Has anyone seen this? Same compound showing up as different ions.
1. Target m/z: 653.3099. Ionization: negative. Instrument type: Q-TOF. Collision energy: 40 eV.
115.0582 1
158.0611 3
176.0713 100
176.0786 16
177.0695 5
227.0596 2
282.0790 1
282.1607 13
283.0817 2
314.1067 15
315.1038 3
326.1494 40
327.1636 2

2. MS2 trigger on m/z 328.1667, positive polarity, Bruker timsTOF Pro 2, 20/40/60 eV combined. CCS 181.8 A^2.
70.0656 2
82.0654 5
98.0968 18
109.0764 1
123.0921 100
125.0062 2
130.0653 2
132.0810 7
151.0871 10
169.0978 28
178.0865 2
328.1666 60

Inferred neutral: 327.1586 from 653.3099 as [2M-H]-, 327.1594 from 328.1667 as [M+H]+
1. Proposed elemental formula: C18H21N3O3
2. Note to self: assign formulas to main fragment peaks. from the [M+H]+ precursor, 151.0871 C8H11N2O+, 132.0810 C9H10N+, 123.0921 C7H11N2+
3. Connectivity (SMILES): Cc1nn(C)c(C)c1CC(=O)N1Cc2ccccc2CC1C(=O)O
